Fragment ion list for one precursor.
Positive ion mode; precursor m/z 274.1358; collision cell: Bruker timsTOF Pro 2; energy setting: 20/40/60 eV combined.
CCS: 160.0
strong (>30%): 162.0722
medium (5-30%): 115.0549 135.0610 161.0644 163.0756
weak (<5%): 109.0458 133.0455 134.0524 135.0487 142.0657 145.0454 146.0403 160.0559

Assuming [M+H]+, subtracting the adduct gives 274.1358 - 1.0073 = 273.1285 Da for the neutral.
A 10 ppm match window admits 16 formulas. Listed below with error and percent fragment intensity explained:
C15H16FN3O +2.9 ppm, 94%
C8H13F2N9 +8.5 ppm, 95%
C10H19N5O2S +9.4 ppm, 64%
Same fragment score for C15H16FN3O and C8H13F2N9; reported formula C15H16FN3O (error +2.9 ppm, RDBE 9).
Assigned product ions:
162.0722 C10H9FN+, loss of C5H8N2O
161.0644 C10H8FN+, loss of C5H9N2O
145.0454 C10H6F+, loss of C5H11N3O
135.0487 C8H6FN+, loss of C7H11N2O
133.0455 C9H6F+, loss of C6H11N3O
109.0458 C7H6F+, loss of C8H11N3O; fluorobenzyl
Fragment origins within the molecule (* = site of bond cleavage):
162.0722 *CCc1c[nH]c2cc(F)ccc12
161.0644 *CCc1c[nH]c2cc(F)ccc12
135.0487 *c1c[nH]c2cc(F)ccc12
What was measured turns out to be c1cc2c(CCNC(=O)C(C)(C)C#N)c[nH]c2cc1F, i.e. C15H16FN3O.
